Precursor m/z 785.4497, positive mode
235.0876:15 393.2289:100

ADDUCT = [2M+H]+
FORMULA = C23H28N4O2
SMILES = CCC(CO)N1CCN(C(=O)c2ccc3c(c2)ncn3-c2cccc(C)c2)CC1
INSTRUMENT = Bruker timsTOF Pro 2
COLLISION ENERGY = 40 eV
CCS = 291.3
